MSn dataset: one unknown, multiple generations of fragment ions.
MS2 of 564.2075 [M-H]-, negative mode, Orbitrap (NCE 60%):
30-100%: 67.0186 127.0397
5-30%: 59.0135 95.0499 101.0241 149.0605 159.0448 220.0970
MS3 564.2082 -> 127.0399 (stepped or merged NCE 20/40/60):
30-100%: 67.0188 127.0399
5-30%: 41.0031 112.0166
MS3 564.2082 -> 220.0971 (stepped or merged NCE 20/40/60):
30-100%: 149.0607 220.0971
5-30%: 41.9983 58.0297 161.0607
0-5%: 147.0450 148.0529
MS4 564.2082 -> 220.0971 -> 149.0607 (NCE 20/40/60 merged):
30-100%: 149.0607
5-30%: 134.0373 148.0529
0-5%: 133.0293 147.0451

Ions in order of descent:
C27H34NO12- -(C21H27NO9)-> C6H7O3-
C27H34NO12- -(C15H20O9)-> C12H14NO3- -(C3H5NO)-> C9H9O2-
1. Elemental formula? C27H35NO12
2. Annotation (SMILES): C=CC1C(OC2OC(CO)C(O)C(O)C2O)OC=C(C(=O)OC)C1CC1c2cc(O)c(O)cc2CCN1C(C)=O
3. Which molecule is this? Ipecoside
4. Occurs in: Carapichea ipecacuanha, Psychotria borucana
